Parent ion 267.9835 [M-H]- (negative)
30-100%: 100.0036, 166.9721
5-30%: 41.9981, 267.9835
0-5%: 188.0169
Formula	C11H8ClNO3S
Fragments	188.0169 C10H6NOS-; 166.9721 C8H4ClS-; 100.0036 C3H2NO3-; 41.9981 CNO-
Smiles	O=C(O)CNC(=O)c1sc2ccccc2c1Cl
Name	[(3-Chloro-benzo[b]thiophene-2-carbonyl)-amino]-acetic acid
Instrument	Orbitrap ID-X
Collision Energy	NCE 20%
